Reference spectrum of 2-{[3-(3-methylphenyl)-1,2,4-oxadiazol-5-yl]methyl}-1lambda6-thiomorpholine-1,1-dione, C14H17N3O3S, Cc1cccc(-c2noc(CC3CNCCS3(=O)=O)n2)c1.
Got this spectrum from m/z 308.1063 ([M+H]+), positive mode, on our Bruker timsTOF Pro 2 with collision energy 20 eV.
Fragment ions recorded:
308.107 (Intensität 35) (C14H18N3O3S+)
242.130 (Intensität 2) (C14H16N3O+)
228.114 (Intensität 4) (C13H14N3O+)
214.098 (Intensität 3) (C12H12N3O+)
199.088 (Intensität 5) (C12H11N2O+)
176.038 (Intensität 66)
158.028 (Intensität 27)
148.044 (Intensität 4) (C5H10NO2S+)
140.017 (Intensität 10)
133.077 (Intensität 100) (C8H9N2+)
110.061 (Intensität 2)
96.045 (Intensität 73)
CCS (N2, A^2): 170.0
